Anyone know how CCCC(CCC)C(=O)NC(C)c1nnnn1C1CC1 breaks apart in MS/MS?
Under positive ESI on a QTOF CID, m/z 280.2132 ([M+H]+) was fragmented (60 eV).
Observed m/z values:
77.0378 96 C6H5+
80.0507 89 C5H6N+
111.0666 999 C4H7N4+
118.0644 49
140.0516 25
171.0929 44
